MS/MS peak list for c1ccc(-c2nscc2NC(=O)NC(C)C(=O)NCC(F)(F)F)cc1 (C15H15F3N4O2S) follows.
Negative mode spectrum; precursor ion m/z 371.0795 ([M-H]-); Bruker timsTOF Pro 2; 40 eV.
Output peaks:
- 195.038 (49)
- 175.033 (269)
- 169.059 (1000)
- 149.053 (311)
- 129.046 (57)
- 109.041 (55)
- 68.997 (46)
Ion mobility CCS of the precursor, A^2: 179.2
